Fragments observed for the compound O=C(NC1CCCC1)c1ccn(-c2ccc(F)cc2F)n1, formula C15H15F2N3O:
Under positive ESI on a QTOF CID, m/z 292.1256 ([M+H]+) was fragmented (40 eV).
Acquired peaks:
```
[152.0315:9]
[159.0359:6]
[178.0350:2]
[179.0423:5]
[207.0372:100]
```
